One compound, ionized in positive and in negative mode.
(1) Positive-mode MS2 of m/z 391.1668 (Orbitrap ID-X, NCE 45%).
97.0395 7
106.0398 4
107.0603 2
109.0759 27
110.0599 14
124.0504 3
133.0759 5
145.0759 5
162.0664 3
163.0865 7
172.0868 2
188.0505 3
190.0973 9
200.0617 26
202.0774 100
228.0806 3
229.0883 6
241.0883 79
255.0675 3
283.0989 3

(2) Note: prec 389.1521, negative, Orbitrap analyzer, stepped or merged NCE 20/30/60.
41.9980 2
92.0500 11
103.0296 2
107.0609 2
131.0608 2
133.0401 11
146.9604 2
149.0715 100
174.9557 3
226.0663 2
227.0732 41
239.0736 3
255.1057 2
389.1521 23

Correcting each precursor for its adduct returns 390.1595 from 391.1668 as [M+H]+; 390.1594 from 389.1521 as [M-H]-.
Question: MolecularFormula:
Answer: C21H19FN6O
Question: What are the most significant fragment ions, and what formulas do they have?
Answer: from the [M-H]- precursor, 239.0736 C13H8FN4-; 227.0732 C12H8FN4-; 149.0715 C8H9N2O-; 133.0401 C7H5N2O-; 92.0500 C6H6N-
Question: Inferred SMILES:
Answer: O=C(CCNc1c(-c2ccc(F)cc2)nc2cnccn12)NCc1ccccn1
Question: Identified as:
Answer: 3-{[2-(4-FLUOROPHENYL)IMIDAZO[1,2-A]PYRAZIN-3-YL]AMINO}-N-[(PYRIDIN-2-YL)METHYL]PROPANAMIDE
